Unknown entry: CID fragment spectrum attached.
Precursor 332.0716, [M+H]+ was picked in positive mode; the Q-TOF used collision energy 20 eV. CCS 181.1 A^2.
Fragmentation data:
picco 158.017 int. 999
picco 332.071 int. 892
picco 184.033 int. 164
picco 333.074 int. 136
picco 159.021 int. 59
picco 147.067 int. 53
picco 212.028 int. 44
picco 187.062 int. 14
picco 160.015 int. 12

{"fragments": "212.028 C10H8ClFNO+; 184.033 C9H8ClFN+; 158.017 C7H6ClFN+", "formula": "C15H11ClFN5O", "smiles": "N#Cc1cnc(NC2CCN(c3ccc(Cl)c(F)c3)C2=O)cn1"}
